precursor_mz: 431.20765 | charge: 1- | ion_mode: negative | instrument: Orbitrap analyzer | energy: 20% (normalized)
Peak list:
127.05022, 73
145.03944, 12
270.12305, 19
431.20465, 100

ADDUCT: [M-H]-
FORMULA: C25H28N4O3
SMILES: CCC(NC(=O)c1cc2cc(OC)ccc2n1C)C(=O)NCCc1c[nH]c2ccccc12
